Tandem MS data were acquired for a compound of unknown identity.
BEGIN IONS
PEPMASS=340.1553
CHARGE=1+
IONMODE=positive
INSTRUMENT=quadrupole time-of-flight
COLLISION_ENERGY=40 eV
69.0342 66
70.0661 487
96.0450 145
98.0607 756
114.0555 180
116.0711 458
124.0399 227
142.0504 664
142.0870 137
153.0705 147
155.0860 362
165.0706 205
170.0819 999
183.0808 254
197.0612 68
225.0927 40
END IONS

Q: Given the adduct [M+H]+, what is the neutral mass? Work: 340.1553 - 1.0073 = 339.1480 Da.
Exam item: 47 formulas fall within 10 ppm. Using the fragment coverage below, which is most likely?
C11H23FN5O4P +2.5 ppm, 91%
C20H21NO4 +2.8 ppm, 89%
C10H19F2N7O4 +4.0 ppm, 89%
C11H26N5O3PS -4.1 ppm, 91%
Parsimony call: C20H21NO4 (+2.8 ppm, RDBE 11) beats C11H23FN5O4P, which covers the fragments equally but needs more heteroatom kinds.
Sub-formulas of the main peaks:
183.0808 C13H11O+, loss of C7H11NO3
170.0819 C8H12NO3+, loss of C12H10O
155.0860 C12H11+, loss of C8H11NO4
142.0504 C6H8NO3+, loss of C14H14O
116.0711 C5H10NO2+, loss of C15H12O2
98.0607 C5H8NO+, loss of C15H14O3
70.0661 C4H8N+, loss of C16H14O4; pyrrolinium (proline/pyrrolidine immonium)
Fragment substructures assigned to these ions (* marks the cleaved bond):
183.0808 *COc1ccccc1-c1ccccc1
170.0819 *CCC(=O)N1CCC(C(=O)O)C1
155.0860 *c1ccccc1-c1ccccc1
142.0504 *C(=O)N1CCC(C(=O)O)C1
Identified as 1-(3-{[1,1'-biphenyl]-2-yloxy}propanoyl)pyrrolidine-3-carboxylic acid (C20H21NO4); SMILES: O=C(O)C1CCN(C(=O)CCOc2ccccc2-c2ccccc2)C1
